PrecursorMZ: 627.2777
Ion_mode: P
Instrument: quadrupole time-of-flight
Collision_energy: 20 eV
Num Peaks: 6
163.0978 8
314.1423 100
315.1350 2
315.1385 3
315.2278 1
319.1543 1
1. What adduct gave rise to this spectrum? [2M+H]+
2. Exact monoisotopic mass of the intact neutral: 313.1339
3. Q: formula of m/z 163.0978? C8H11N4+
4. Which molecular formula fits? C16H16FN5O
5. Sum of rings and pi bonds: 11
6. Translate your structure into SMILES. CC(NC(=O)NCc1ccc(F)cc1)c1nnc2ccccn12
